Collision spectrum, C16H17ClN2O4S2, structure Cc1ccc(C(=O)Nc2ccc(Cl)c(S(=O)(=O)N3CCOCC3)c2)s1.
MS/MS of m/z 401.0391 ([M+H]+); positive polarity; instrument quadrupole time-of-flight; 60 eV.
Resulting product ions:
86.060 33 C4H8NO+
97.011 5 C5H5S+
125.006 100 C6H5OS+
154.065 4
182.061 7
186.038 3 C11H8NS+
187.046 2
188.026 3
189.034 3
214.032 3 C12H8NOS+
216.022 2
217.029 10
249.002 2
CCS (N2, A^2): 191.2
